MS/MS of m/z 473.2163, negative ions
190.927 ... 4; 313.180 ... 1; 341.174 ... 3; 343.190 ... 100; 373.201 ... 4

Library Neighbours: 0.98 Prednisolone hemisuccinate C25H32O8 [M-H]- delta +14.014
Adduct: [M-H]-
Candidate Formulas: C26H34O8 (-3.8 ppm), C22H39ClN4OS2 (-3.8 ppm), C13H32F5N8O3P (-4.1 ppm), C23H31FN6O2S (+4.8 ppm); 102 CHNOPSFCl formulas within 5 ppm
Formula: C26H34O8
Fragments: 373.201 C22H29O5-; 343.190 C21H27O4-
Name: Methylprednisolone hemisuccinate
Smiles: CC1CC2C(C(O)CC3(C)C2CCC3(O)C(=O)COC(=O)CCC(=O)O)C2(C)C=CC(=O)C=C12
Instrument: Orbitrap ID-X
Collision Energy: NCE 15
